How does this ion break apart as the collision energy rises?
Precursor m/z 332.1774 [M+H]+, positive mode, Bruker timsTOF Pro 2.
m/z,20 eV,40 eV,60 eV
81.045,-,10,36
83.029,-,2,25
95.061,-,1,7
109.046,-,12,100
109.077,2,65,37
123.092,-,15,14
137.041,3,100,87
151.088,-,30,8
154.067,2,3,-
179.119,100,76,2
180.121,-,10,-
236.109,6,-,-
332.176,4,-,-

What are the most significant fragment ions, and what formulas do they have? 137.041 C8H6FO+; 123.092 C7H11N2+; 109.046 C7H6F+; 81.045 C4H5N2+
Q: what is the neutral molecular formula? C18H22FN3O2
Write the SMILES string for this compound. Cc1cccc(C(=O)NC2CCCOC2c2cnn(CC)c2)c1F
